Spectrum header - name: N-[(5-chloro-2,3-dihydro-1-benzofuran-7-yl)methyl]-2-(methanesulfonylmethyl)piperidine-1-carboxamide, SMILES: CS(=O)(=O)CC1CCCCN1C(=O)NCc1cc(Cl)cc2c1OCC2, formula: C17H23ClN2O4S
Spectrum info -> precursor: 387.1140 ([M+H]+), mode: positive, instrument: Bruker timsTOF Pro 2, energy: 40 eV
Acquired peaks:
84.0815(0.49), 95.0170(0.05), 98.0973(0.06), 103.0549(0.02), 124.0762(0.05), 139.0314(0.09), 167.0262(0.62), 178.0901(1.00)
